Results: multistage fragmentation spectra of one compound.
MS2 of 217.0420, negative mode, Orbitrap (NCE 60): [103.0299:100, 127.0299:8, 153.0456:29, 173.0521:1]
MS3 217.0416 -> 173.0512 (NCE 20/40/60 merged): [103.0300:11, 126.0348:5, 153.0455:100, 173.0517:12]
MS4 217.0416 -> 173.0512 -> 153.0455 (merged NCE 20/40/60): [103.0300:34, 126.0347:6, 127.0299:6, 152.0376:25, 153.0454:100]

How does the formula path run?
C11H6FN2O2- -(CO2)-> C10H6FN2- -(FH)-> C10H5N2-
{"adduct": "[M-H]-", "formula": "C11H7FN2O2", "name": "2-fluoro-4-(pyrimidin-5-yl)benzoic acid", "smiles": "n1cncc(-c2ccc(C(=O)O)c(F)c2)c1"}
